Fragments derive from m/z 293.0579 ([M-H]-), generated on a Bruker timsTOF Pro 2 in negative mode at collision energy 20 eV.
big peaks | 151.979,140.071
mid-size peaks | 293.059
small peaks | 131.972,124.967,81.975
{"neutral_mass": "294.0650", "candidate_formulas": "C11H13F3N2O2S (+0.7 ppm), C11H8F2N6O2 (-8.5 ppm), C9H12F6N2S (+9.0 ppm), C9H7FN8O3 (+9.1 ppm), C8H17F2O7P (-9.6 ppm); 57 CHNOPSFCl formulas within 10 ppm", "formula": "C11H13F3N2O2S", "fragments": "151.979 C4HF3NS-; 140.071 C7H10NO2-", "smiles": "O=C(NCC1(O)CCCC1)c1ncsc1C(F)(F)F"}
